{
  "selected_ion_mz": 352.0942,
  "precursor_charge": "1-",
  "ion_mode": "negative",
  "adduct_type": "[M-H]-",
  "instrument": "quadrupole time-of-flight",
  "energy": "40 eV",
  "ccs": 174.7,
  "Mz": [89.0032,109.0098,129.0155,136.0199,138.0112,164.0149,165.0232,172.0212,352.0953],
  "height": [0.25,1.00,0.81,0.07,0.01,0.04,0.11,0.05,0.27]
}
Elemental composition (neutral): C16H17F2N3O2S. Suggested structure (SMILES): N(CCc1csc(N2CCCC2)n1)C(=O)c1c(F)ccc(O)c1F. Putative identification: 2,6-difluoro-3-hydroxy-N-{2-[2-(pyrrolidin-1-yl)-1,3-thiazol-4-yl]ethyl}benzamide.
